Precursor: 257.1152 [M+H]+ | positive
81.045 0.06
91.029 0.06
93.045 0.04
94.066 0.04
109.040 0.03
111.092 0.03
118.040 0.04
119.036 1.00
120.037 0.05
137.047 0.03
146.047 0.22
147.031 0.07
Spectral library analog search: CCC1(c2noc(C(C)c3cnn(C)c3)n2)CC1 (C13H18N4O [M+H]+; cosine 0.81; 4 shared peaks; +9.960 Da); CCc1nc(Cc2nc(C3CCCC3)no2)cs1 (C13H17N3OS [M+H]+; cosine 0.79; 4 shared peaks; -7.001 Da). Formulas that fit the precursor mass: C9H21FN2OS2 (0.0 ppm), C12H12N6O (+2.6 ppm), C17H14F2 (+6.1 ppm), C16H16O3 (-7.9 ppm); 23 CHNOPSFCl formulas within 10 ppm. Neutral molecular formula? C12H12N6O. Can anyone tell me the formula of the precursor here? C12H13N6O+. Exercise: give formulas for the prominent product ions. 147.031 C6H3N4O+; 146.047 C6H4N5+; 119.036 C5H3N4+; 91.029 C5H3N2+; 81.045 C4H5N2+. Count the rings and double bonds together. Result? 10. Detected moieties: amide; nitrile; pyridine. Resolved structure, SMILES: N#CC1CCC(NC(=O)c2ccc3[nH]nnc3n2)C1. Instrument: Bruker timsTOF Pro 2. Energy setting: 40 eV. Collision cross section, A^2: 159.8.
